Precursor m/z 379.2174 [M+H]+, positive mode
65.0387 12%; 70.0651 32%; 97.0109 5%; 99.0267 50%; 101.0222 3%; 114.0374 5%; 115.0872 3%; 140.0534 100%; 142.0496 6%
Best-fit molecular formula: C19H30N4O2S. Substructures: amide, urea, pyrrolidine, thiazole. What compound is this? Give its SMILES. Cc1nc(C)c(C(C)NC(=O)C2CCCN2C(=O)NC2CCCCC2)s1. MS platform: Bruker timsTOF Pro 2. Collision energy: 60 eV. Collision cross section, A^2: 200.8.
